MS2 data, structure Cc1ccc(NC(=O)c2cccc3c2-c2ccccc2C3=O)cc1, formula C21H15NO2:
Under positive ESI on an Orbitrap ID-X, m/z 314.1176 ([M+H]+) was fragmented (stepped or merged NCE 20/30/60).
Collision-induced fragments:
major, >30%: [197.0599 207.0441 [C14H7O2+] 314.1175 [C21H16NO2+]]
moderate, 5-30%: [151.0542 [C12H7+] 179.0493 [C13H7O+] 181.0647 [C13H9O+]]
minor, <5%: [106.0650 [C7H8N+] 127.0542 153.0698 [C12H9+] 169.0648]
